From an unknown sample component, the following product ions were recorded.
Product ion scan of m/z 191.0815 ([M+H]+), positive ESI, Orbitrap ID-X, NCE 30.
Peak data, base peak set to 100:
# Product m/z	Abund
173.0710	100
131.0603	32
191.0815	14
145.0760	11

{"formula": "C10H10N2O2", "smiles": "O=C(O)CCc1nc2ccccc2[nH]1", "name": "Procodazole"}
